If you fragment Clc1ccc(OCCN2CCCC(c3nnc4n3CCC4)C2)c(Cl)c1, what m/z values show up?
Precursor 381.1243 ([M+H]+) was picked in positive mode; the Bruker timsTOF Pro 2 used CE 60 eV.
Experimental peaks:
HIGH, above 30% of base peak: 110.072 [C5H8N3+]	136.088	164.119 | MID, 5-30%: 123.080	150.103 [C8H12N3+]	176.119 [C10H14N3+]	188.988 [C8H7Cl2O+]	232.030 [C10H12Cl2NO+]
Ion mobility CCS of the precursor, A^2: 187.6
